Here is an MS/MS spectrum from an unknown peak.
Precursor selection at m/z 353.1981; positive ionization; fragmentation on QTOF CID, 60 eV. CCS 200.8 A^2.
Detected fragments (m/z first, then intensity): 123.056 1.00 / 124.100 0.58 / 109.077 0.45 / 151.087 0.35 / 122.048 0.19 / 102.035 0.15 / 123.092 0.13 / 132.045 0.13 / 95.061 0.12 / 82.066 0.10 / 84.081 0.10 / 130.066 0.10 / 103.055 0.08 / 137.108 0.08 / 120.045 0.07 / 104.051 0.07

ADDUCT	[M+H]+
FORMULA	C20H24N4O2
SMILES	C1CC(Oc2ccc(C#N)cc2)CCN1C(=O)c1c(C)nn(CC)c1C
